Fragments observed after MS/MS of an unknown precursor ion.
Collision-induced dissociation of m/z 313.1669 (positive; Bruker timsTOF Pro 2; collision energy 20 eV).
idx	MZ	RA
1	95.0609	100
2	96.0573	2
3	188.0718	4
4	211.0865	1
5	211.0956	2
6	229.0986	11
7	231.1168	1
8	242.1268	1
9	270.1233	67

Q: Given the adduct [M+H]+, what is the neutral mass? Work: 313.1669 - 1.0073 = 312.1596 Da.
Of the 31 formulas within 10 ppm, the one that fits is C17H20N4O2 (+3.2 ppm, RDBE 10).
Product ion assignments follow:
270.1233 C15H16N3O2+, loss of C2H5N
229.0986 C13H13N2O2+, loss of C4H8N2
188.0718 C11H10NO2+, loss of C6H11N3
95.0609 C5H7N2+, loss of C12H14N2O2
With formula C17H20N4O2, the structure that explains the spectrum is CN1CC(C(=O)N(C)Cc2cnn(C)c2)c2ccccc2C1=O.
